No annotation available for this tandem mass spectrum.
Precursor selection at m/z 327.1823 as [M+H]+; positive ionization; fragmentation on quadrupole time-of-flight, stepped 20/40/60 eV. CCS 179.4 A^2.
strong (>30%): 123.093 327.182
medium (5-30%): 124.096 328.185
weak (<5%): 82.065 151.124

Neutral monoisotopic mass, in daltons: 326.1743
Best-matching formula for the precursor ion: C18H23N4O2+
Main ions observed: 123.093 C7H11N2+
Composition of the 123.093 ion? C7H11N2+
Loss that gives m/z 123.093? C11H12N2O2
Formula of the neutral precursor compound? C18H22N4O2
Index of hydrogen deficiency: 10
Groups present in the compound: methoxy; benzene ring; pyrazole
Proposed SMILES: COc1cccc(-c2noc(C(C)Cc3c(C)nn(C)c3C)n2)c1
